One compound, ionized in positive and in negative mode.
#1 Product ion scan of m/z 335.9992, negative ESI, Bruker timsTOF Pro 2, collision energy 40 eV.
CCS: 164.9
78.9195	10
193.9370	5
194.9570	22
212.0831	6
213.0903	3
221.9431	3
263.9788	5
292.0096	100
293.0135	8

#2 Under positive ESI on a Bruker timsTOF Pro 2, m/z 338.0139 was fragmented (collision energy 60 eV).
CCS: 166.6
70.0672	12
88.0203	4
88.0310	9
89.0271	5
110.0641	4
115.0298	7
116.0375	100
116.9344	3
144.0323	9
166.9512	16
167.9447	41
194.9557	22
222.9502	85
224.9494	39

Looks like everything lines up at 337.0065 from 335.9992 as [M-H]-; 337.0066 from 338.0139 as [M+H]+ neutral.
FORMULA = C13H12BrN3O3
FRAGMENTS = from the [M+H]+ precursor, 222.9502 C8H4BrN2O+; 194.9557 C7H4BrN2+; 144.0323 C8H4N2O+; 116.0375 C7H4N2+; 70.0672 C4H8N+
SMILES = O=C(O)C1CCCN1C(=O)c1n[nH]c2ccc(Br)cc12
